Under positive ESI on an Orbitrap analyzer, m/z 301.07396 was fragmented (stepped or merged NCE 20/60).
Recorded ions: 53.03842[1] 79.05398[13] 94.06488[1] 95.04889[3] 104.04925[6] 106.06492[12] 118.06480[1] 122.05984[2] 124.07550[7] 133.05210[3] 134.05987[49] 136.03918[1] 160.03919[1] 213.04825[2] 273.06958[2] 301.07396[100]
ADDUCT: [M+H]+
NEUTRAL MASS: 300.0666
PRECURSOR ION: C16H14ClN2O2+
FORMULA: C16H13ClN2O2
GROUPS: amide; benzene ring; pyridine; furan; aryl chloride
SMILES: Cc1ccc2oc(C(=O)Nc3cccc(Cl)c3C)cc2n1
